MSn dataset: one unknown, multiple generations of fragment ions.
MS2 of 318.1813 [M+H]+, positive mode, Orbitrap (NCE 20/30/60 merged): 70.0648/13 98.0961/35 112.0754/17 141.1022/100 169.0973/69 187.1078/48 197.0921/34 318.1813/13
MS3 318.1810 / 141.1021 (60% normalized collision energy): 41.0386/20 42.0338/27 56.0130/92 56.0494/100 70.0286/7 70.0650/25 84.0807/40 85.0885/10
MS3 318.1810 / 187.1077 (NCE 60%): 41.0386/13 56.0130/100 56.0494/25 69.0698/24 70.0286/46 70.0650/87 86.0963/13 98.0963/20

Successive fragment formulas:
C17H24N3O3+, minus C10H11NO2 gives C7H13N2O+
Determine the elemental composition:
C17H23N3O3
Proposed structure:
CCC1(CC)NC(=O)N(CC(=O)Nc2cc(C)cc(C)c2)C1=O
Name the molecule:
2-(4,4-diethyl-2,5-dioxoimidazolidin-1-yl)-N-(3,5-dimethylphenyl)acetamide
